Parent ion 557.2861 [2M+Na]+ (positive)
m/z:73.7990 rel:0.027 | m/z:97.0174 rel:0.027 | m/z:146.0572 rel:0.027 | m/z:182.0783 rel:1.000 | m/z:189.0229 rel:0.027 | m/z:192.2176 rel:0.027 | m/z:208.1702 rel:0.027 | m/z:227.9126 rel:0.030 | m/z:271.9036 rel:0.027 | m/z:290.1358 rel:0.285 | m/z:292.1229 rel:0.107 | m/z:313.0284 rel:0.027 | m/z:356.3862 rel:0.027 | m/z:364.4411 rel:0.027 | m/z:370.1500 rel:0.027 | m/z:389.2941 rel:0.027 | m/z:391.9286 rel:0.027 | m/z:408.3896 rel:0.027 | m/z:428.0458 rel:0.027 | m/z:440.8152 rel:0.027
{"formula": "C14H21NO4", "smiles": "O=C(O)CN(C(=O)C1CC=CCC1)C1CCOCC1", "instrument": "Bruker timsTOF Pro 2", "collision_energy": "20/40/60 eV combined"}
